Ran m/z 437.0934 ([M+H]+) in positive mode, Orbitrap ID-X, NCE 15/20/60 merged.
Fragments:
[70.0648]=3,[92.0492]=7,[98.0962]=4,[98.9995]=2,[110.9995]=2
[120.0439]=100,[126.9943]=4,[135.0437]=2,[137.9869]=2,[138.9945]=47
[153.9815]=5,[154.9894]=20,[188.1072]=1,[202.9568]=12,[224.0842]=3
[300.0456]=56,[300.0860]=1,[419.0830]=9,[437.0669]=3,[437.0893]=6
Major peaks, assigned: 300.0456 C13H15ClNO3S+; 138.9945 C7H4ClO+; 120.0439 C7H6NO+. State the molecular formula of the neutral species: C20H21ClN2O5S. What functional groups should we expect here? carboxylic acid, amide, sulfonamide, benzene ring, aryl chloride. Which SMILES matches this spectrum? O=C(Nc1ccccc1C(=O)O)c1cc(S(=O)(=O)N2CCCCCC2)ccc1Cl. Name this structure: 2-[5-(Azepane-1-sulfonyl)-2-chloro-benzoylamino]-benzoic acid.
